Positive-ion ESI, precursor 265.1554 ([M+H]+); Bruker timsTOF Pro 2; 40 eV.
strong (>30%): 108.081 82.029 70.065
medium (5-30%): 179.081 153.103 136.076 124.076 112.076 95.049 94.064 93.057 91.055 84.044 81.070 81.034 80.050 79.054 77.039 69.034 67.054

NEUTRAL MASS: 264.1474
FORMULA: C14H20N2O3
FRAGMENTS: 136.076 C8H10NO+; 108.081 C7H10N+; 82.029 C4H4NO+; 70.065 C4H8N+; 67.054 C5H7+
GROUPS: amide; pyrrolidine
SMILES: Cc1cc(C2CCCN2C(=O)C2CCOC2C)on1
